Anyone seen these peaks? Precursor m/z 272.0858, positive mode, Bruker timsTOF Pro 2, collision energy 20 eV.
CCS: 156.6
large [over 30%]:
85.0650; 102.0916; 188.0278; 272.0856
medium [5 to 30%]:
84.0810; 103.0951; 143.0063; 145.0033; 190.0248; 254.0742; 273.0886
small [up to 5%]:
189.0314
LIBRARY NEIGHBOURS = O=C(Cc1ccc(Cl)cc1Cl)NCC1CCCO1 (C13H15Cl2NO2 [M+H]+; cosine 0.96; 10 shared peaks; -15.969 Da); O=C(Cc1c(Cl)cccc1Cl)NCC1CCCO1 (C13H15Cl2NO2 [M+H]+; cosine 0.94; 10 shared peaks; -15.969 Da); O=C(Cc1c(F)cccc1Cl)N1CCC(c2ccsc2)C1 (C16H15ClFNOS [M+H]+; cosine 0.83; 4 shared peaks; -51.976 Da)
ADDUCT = [M+H]+
FORMULA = C13H15ClFNO2
FRAGMENTS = 188.0278 C8H8ClFNO+, 102.0916 C5H12NO+, 85.0650 C5H9O+
SMILES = C1COC(CNC(=O)Cc2c(F)cccc2Cl)C1
